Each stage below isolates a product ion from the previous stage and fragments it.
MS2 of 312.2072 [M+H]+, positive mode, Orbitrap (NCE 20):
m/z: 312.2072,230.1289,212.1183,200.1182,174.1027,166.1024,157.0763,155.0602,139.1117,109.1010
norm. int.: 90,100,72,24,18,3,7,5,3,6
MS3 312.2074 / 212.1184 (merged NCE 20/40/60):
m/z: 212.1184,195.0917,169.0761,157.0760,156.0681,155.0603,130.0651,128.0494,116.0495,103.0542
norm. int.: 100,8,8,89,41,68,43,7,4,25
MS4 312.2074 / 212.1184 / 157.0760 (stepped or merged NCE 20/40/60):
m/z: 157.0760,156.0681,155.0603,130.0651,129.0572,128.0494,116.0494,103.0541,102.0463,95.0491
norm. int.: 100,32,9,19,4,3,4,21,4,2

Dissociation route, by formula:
C19H26N3O+, minus C6H12O gives C13H14N3+, minus C3H5N gives C10H9N2+
Q: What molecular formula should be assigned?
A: C19H25N3O
Q: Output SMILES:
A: c1ccc(-n2ccnc2)c(CNC2CCOC3(CCCC3)C2)c1
